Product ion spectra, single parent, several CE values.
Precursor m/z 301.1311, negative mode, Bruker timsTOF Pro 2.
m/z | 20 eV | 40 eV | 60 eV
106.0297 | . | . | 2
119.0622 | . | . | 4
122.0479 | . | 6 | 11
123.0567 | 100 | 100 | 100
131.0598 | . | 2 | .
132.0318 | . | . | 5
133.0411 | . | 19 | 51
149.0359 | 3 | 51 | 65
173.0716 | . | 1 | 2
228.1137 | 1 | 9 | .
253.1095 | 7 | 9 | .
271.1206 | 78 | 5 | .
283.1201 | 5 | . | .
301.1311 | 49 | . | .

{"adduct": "[M-H]-", "fragments": "271.1206 C14H15N4O2-; 149.0359 C7H5N2O2-; 133.0411 C7H5N2O-; 123.0567 C6H7N2O-; 122.0479 C6H6N2O-", "formula": "C15H18N4O3", "smiles": "Cc1ccc(O)c(NC(=O)C2CCOC2c2ccnn2C)n1"}
